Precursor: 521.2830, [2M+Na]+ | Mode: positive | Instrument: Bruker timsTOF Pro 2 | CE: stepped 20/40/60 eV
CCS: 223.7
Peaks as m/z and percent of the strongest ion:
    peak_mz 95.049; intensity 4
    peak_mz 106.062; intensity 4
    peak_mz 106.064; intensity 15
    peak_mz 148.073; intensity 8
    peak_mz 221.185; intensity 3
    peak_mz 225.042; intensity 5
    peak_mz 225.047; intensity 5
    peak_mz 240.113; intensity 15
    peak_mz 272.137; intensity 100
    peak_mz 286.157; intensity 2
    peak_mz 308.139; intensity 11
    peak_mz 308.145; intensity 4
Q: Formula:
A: C13H19N3O2
Q: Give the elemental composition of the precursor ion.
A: C26H38N6NaO4+
Q: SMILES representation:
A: CN(C)C(=O)c1ccc(NCC2CCCO2)nc1
